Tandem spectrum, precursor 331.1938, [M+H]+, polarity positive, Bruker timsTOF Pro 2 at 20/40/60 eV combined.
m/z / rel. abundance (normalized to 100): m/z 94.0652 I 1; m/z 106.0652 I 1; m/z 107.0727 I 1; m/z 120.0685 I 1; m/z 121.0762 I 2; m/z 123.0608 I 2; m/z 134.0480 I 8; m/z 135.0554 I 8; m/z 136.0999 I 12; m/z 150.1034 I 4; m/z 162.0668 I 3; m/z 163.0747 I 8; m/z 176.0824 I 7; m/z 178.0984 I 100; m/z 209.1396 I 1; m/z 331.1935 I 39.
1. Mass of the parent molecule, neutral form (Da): 330.1856
2. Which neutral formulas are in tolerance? C8H24F2N10S (-2.7 ppm), C18H23FN4O (+2.8 ppm), C15H29F3O2S (+7.5 ppm), C13H26N6O2S (+8.3 ppm), C9H27ClN8O3 (-8.9 ppm); 28 CHNOPSFCl formulas within 10 ppm
3. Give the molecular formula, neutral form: C18H23FN4O
4. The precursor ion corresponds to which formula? C18H24FN4O+
5. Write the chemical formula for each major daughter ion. 178.0984 C9H12N3O+; 163.0747 C8H9N3O+; 136.0999 C8H12N2+; 135.0554 C7H7N2O+; 134.0480 C7H6N2O+
6. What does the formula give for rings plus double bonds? 9
7. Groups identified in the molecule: urea; benzene ring; pyridine; aryl fluoride
8. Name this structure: 3-{[2-(dimethylamino)pyridin-4-yl]methyl}-1-[1-(2-fluorophenyl)ethyl]-1-methylurea
9. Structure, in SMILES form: c1(N(C)C)cc(CNC(=O)N(C)C(C)c2ccccc2F)ccn1
